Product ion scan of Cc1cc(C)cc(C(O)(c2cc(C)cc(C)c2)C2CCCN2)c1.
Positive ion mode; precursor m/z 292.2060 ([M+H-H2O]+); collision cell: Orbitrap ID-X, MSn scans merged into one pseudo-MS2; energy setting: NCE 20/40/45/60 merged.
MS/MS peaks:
292.206	100 <C21H26N+>
186.128	69 <C13H16N+>
171.104	74 <C12H13N+>
170.096	46 <C12H12N+>
158.096	86 <C11H12N+>
156.081	9 <C11H10N+>
143.086	10 <C11H11+>
143.073	34 <C10H9N+>
142.065	9 <C10H8N+>
128.062	9 <C10H8+>
119.086	10 <C9H11+>
115.054	16 <C9H7+>
